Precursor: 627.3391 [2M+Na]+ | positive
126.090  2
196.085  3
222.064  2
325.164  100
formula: C16H22N4O2
fragments: 325.164 C16H22N4NaO2+
smiles: Cc1cn(-c2ccccc2)nc1NC(=O)NCC(O)C(C)C
instrument: Bruker timsTOF Pro 2
collision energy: 20/40/60 eV combined
ccs: 258.1
